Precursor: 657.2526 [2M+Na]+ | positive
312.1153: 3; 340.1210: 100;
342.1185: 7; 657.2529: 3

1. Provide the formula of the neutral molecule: C15H19N5OS
2. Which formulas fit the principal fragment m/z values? 340.1210 C15H19N5NaOS+
3. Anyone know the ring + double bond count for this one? 9
4. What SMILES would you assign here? Cc1ccc(-n2nnnc2SCC(=O)N2CCCC2)cc1C
5. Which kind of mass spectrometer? Bruker timsTOF Pro 2
6. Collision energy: 20 eV
7. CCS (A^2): 258.0
